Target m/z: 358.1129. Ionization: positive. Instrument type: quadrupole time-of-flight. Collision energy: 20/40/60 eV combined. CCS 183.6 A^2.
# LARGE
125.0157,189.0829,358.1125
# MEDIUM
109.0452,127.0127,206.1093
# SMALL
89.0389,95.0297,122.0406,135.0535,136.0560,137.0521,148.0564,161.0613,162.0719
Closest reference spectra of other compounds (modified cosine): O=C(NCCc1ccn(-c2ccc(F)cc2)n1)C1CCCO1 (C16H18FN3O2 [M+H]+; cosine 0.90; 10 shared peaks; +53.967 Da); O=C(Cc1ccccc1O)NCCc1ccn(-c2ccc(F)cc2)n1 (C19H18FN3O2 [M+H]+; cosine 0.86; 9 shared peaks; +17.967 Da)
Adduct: [M+H]+
What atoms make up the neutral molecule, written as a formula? C19H17ClFN3O
Determine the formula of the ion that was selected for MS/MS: C19H18ClFN3O+
Structure, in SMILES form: c1(F)ccc(-n2ccc(CCNC(=O)Cc3ccc(Cl)cc3)n2)cc1
